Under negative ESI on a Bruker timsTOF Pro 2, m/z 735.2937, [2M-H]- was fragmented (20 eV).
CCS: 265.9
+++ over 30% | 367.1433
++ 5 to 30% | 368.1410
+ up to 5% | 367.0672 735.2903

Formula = C18H25ClN2O4
Fragments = 367.1433 C18H24ClN2O4-
